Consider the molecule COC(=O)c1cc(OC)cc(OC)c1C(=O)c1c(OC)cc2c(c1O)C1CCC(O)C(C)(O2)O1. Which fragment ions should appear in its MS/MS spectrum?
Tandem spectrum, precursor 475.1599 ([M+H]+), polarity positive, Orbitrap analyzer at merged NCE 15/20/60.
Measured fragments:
150.031(0.03) 152.047(0.02) 165.055(0.02) 180.042(0.05) 193.050(0.04) 195.065(0.08) 223.060(1.00)
